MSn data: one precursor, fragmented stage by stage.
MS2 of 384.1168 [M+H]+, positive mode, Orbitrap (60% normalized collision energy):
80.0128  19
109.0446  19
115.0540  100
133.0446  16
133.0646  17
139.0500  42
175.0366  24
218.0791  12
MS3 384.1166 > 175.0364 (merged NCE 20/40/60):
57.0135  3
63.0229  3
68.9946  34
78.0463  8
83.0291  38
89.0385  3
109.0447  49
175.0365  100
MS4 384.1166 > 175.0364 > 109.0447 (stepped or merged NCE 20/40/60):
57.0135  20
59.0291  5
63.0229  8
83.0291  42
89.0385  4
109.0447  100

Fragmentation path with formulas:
C17H17F3N3O4+ -(C9H11N3O3)-> C8H6F3O+
- Molecular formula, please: C17H16F3N3O4
- Report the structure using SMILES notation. COC(=O)c1cnn(CC(=O)NC2(c3ccc(OC(F)(F)F)cc3)CC2)c1
